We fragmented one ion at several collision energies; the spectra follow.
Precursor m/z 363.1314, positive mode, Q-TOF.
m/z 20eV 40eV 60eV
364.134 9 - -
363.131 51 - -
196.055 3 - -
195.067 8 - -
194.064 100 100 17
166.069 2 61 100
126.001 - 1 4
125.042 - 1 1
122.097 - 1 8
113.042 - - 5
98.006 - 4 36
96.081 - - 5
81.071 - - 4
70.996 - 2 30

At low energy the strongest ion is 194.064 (C10H12NOS+), but at high energy 166.069 (C9H12NS+) outgrows it.
ADDUCT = [M+H]+
FORMULA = C17H22N4OS2
SMILES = C1(c2nc(C)c(C(=O)N3CCN(c4nccs4)CC3)s2)CCCC1
